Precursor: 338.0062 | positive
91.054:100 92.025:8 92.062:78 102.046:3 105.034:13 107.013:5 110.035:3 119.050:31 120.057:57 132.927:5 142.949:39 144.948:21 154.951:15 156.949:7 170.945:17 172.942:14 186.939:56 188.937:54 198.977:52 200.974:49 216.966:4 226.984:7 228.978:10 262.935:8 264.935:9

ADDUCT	[M+H]+
FORMULA	C11H16BrNO4S
PRECURSOR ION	C11H17BrNO4S+
GROUPS	alcohol; sulfonamide; benzene ring; aryl bromide
SMILES	CCOc1cc(S(=O)(=O)NCCCO)ccc1Br
NAME	4-bromo-3-ethoxy-N-(3-hydroxypropyl)benzene-1-sulfonamide
INSTRUMENT	Bruker timsTOF Pro 2
COLLISION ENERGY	40 eV
CCS	167.2
